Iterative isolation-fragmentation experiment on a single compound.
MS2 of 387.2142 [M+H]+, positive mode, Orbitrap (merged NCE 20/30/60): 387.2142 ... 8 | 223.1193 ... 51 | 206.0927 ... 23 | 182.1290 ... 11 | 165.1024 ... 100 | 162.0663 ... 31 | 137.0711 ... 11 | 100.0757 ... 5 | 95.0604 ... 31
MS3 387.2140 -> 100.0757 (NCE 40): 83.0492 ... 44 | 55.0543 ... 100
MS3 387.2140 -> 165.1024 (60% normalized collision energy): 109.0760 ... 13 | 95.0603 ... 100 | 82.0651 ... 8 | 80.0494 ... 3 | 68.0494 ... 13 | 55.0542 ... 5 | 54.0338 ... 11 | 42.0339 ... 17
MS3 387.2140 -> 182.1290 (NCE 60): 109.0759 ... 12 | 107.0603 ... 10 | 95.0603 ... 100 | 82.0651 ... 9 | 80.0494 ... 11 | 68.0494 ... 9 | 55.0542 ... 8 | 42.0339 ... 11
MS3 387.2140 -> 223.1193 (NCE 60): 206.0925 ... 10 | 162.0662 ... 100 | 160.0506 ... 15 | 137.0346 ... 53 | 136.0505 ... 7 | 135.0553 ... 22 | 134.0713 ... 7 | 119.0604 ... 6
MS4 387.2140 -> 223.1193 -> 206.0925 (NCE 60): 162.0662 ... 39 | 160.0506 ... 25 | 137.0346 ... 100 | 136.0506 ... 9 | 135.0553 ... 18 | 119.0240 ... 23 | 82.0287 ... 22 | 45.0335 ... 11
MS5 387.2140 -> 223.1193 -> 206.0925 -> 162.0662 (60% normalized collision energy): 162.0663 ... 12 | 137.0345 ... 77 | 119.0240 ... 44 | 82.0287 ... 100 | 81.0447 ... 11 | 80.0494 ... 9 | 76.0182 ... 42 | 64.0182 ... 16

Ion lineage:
C19H27N6O3+ -(C14H17N5O2)-> C5H10NO+
C19H27N6O3+ -(C10H14N4O2)-> C9H13N2O+
C19H27N6O3+ -(C10H11N3O2)-> C9H16N3O+
C19H27N6O3+ -(C9H12N2O)-> C10H15N4O2+ -(H3N)-> C10H12N3O2+ -(C2H4O)-> C8H8N3O+
{"formula": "C19H26N6O3", "smiles": "Cn1cc(C2OCCCC2NC(=O)Nc2ccc(N3CCOCC3)nc2)cn1"}
